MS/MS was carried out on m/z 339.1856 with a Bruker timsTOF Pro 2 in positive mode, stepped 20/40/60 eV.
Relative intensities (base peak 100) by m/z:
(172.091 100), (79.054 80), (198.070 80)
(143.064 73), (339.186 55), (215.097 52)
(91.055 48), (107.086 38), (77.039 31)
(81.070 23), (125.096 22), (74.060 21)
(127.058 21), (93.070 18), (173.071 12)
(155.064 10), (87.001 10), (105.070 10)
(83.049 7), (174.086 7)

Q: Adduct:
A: [M+H]+
Q: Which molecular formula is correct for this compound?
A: C16H26N4O2S
Q: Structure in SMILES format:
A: CC(C)(C)c1nnc(CNC(=O)NC2CCOC(C3CC3)C2)s1
